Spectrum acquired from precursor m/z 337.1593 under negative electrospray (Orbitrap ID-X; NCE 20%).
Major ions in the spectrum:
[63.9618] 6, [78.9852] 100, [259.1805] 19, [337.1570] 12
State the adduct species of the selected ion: [M-H]-
Which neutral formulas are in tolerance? C17H26N2O3S (+0.5 ppm), C20H22F4 (+2.4 ppm), C10H20F6N6 (+3.6 ppm); 22 CHNOPSFCl formulas within 5 ppm
Molecular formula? C17H26N2O3S
Peak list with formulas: 259.1805 C16H23N2O-; 78.9852 CH3O2S-; 63.9618 O2S-
What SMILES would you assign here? CC(NC(=O)CN(C1CCCCC1)S(C)(=O)=O)c1ccccc1
